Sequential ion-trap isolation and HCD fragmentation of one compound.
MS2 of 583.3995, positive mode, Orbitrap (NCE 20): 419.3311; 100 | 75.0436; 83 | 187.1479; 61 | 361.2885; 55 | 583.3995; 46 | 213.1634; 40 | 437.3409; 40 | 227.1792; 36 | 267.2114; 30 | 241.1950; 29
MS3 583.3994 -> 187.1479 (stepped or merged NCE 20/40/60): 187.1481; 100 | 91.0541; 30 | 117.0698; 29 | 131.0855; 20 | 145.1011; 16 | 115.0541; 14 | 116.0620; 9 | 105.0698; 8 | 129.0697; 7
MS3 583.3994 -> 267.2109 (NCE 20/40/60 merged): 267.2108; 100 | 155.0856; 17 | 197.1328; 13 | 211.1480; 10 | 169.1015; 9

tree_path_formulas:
C36H55O6+ -(C22H36O6)-> C14H19+
C36H55O6+ -(C16H28O6)-> C20H27+
- Which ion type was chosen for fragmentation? [M+H-2H2O]+
- Which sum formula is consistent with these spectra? C36H58O8
- Class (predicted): Lipids and lipid-like molecules / Prenol lipids
- Which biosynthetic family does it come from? Terpenoids > Triterpenoids > Oleanane triterpenoids
- What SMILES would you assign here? CC1OC(OC2CCC3(C)C(CCC4(C)C3C=CC35OCC6(CCC(C)(C)CC63)C(O)CC45C)C2(C)CO)C(O)C(O)C1O
